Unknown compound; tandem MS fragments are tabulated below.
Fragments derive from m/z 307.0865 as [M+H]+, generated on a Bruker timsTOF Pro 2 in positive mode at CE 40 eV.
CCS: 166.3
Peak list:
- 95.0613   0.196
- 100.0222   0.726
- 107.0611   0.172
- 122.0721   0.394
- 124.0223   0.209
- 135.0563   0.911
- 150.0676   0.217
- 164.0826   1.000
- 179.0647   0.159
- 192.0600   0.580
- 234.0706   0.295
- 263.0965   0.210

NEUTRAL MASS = 306.0787
PRECURSOR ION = C13H15N4O3S+
FRAGMENTS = 263.0965 C12H15N4OS+; 164.0826 C8H10N3O+; 150.0676 C7H8N3O+; 135.0563 C7H7N2O+; 124.0223 C6H6NS+; 122.0721 C6H8N3+; 100.0222 C4H6NS+
NEUTRAL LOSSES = CO2 (carbon dioxide) to 263.0965
FORMULA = C13H14N4O3S
RDBE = 9
GROUPS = carboxylic acid; aniline nitrogen; morpholine; thiazole; pyrimidine
SMILES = Cc1csc(C2CN(c3cc(C(=O)O)ncn3)CCO2)n1
